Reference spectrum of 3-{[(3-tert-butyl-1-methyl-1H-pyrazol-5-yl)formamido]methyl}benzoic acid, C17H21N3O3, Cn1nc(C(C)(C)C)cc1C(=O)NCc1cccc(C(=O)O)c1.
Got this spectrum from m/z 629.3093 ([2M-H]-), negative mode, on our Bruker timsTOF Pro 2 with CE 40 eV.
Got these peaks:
x <- c(137.110, 270.160, 314.152)
i <- c(45, 95, 1000)
assignment <- c("C8H13N2-", "C16H20N3O-", "C17H20N3O3-")
Ion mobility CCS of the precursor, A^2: 260.7
